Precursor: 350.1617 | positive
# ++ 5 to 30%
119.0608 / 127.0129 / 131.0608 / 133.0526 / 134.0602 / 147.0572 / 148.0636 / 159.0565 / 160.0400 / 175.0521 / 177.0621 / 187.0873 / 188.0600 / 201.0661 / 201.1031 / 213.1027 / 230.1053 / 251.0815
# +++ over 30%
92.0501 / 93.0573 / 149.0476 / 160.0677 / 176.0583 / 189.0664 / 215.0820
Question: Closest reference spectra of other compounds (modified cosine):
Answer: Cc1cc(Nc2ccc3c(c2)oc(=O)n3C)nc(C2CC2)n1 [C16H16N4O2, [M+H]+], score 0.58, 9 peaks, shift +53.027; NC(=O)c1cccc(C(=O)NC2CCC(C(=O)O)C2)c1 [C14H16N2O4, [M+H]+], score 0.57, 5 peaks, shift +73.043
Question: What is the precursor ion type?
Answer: [M+H]+
Question: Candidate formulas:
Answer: C19H19N5O2 (+1.6 ppm), C10H25ClFN5O5 (+4.6 ppm), C13H21F2N5O4 (-5.0 ppm), C13H27ClF3N3S (-6.3 ppm); 55 CHNOPSFCl formulas within 10 ppm
Question: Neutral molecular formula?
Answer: C19H19N5O2
Question: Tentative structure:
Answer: C1C(CC)Oc2ccccc2N1C(=O)c1cn(Cc2ccccn2)nn1
Question: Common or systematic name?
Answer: 2-ethyl-4-{1-[(pyridin-2-yl)methyl]-1H-1,2,3-triazole-4-carbonyl}-3,4-dihydro-2H-1,4-benzoxazine
Question: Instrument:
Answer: Bruker timsTOF Pro 2
Question: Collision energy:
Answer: 40 eV
Question: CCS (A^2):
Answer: 182.2
